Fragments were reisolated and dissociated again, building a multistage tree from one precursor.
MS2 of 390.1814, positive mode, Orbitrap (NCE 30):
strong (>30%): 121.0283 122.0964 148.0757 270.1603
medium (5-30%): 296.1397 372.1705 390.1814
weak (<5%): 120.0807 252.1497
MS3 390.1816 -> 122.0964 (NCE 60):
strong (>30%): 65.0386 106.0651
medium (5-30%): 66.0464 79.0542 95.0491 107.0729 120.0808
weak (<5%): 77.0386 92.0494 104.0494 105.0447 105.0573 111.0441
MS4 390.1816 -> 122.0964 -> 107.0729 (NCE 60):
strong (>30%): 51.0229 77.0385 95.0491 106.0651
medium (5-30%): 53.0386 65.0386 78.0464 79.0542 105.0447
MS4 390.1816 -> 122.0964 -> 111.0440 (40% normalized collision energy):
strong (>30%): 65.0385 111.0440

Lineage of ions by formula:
C23H24N3O3+ -(C15H12N2O3)-> C8H12N+ -(CH3)-> C7H9N+
1. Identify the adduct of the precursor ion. [M+H]+
2. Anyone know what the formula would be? C23H23N3O3
3. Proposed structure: Cc1ccc(NC(=O)c2cccc(N(C)C)c2)cc1NC(=O)c1ccc(O)cc1
